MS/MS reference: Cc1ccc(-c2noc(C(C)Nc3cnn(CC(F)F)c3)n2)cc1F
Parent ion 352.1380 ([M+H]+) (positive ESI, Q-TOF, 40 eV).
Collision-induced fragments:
m/z 82.053 intensidad 4 <C4H6N2+>
m/z 83.061 intensidad 17 <C4H7N2+>
m/z 86.041 intensidad 5
m/z 92.031 intensidad 4
m/z 93.045 intensidad 4
m/z 96.069 intensidad 2
m/z 107.061 intensidad 5
m/z 109.045 intensidad 10 <C7H6F+>
m/z 109.064 intensidad 4
m/z 113.052 intensidad 3
m/z 123.080 intensidad 5
m/z 127.067 intensidad 19
m/z 133.058 intensidad 3 <C5H7F2N2+>
m/z 134.072 intensidad 15 <C7H8N3+>
m/z 147.073 intensidad 8
m/z 149.052 intensidad 14
m/z 151.067 intensidad 4
m/z 154.078 intensidad 9 <C7H9FN3+>
m/z 174.084 intensidad 100 <C7H10F2N3+>
m/z 177.046 intensidad 29 <C9H6FN2O+>
Ion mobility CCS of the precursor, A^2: 187.7
